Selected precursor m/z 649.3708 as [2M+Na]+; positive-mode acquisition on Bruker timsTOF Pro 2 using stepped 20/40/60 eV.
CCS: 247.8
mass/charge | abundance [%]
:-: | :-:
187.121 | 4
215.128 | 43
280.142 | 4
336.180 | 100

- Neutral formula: C17H23N5O
- Key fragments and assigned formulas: 336.180 C17H23N5NaO+, 215.128 C10H16N4Na+, 187.121 C10H16N2Na+
- Assigned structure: Cc1cc(C)c(C(=O)N2CCCC2Cn2cc(C3CC3)nn2)[nH]1
- Identified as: 4-cyclopropyl-1-{[(2S)-1-(3,5-dimethyl-1H-pyrrole-2-carbonyl)pyrrolidin-2-yl]methyl}-1H-1,2,3-triazole
